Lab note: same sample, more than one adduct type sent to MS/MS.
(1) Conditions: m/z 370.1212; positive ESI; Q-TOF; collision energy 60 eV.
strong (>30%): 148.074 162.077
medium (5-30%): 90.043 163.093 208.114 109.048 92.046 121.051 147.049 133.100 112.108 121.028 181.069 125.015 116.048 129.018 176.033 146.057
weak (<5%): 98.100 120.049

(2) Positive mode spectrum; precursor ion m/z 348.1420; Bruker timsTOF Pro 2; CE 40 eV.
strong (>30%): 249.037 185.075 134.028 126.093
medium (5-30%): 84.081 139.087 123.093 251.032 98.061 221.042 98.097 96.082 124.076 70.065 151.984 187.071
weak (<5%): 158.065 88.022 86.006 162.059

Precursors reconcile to 347.1320 from 370.1212 as [M+Na]+; 347.1347 from 348.1420 as [M+H]+.
1. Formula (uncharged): C14H25N3O3S2
2. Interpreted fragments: from the [M+H]+ precursor, 249.037 C8H13N2O3S2+; 185.075 C8H13N2OS+; 134.028 C4H8NO2S+; 126.093 C7H12NO+; 84.081 C5H10N+
3. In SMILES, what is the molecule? CC1CCCCN1S(=O)(=O)N1CSCC1C(=O)N1CCCC1
4. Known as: 2-methyl-1-{[4-(pyrrolidine-1-carbonyl)-1,3-thiazolidin-3-yl]sulfonyl}piperidine
